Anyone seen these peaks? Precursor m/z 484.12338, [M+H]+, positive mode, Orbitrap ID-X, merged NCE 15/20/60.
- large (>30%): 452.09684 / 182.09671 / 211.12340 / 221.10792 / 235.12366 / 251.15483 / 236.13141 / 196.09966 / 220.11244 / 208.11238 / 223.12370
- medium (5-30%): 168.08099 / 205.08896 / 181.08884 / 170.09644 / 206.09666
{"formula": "C24H26BrN3O3", "name": "nicergoline", "smiles": "COC12CC(COC(=O)c3cncc(Br)c3)CN(C)C1Cc1cn(C)c3cccc2c13"}
